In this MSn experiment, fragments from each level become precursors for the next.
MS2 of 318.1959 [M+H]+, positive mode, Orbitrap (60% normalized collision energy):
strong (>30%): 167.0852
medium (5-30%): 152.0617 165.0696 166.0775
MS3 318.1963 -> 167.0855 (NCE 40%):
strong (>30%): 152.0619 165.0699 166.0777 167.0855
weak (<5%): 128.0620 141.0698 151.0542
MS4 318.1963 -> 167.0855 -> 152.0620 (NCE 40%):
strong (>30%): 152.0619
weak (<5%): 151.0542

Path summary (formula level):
C21H24N3+ -(C8H13N3)-> C13H11+ -(CH3)-> C12H8+
{"formula": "C21H23N3", "smiles": "Cc1cnn(CC2CN(C(c3ccccc3)c3ccccc3)C2)c1", "name": "1-{[1-(diphenylmethyl)azetidin-3-yl]methyl}-4-methyl-1H-pyrazole"}
